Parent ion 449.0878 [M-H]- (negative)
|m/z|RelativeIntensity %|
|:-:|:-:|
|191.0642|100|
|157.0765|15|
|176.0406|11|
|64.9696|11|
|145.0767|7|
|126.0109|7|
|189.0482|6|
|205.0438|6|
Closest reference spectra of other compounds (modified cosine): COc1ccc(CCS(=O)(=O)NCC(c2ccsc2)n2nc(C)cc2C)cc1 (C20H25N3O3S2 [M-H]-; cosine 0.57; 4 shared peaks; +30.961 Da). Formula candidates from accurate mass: C20H23ClN4O2S2 (0.0 ppm), C11H25ClFN8O2PS2 (-0.3 ppm), C19H17F6N2O2P (+4.2 ppm), C18H14N10O3S (-4.5 ppm), C12H13F3N10O6 (-4.6 ppm); 182 CHNOPSFCl formulas within 5 ppm. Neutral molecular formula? C20H23ClN4O2S2. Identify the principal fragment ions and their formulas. 191.0642 C10H11N2S-; 176.0406 C9H8N2S-; 145.0767 C9H9N2-; 126.0109 C6H5ClN-; 64.9696 HO2S-. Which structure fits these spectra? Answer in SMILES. Cc1cc(-c2c(C)sc(C)c2S(=O)(=O)N2CCN(c3cccc(Cl)c3)CC2)n[nH]1. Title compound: 1-(3-CHLOROPHENYL)-4-{[2,5-DIMETHYL-4-(3-METHYL-1H-PYRAZOL-5-YL)THIOPHEN-3-YL]SULFONYL}PIPERAZINE. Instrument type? Orbitrap ID-X. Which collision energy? 60% (normalized).
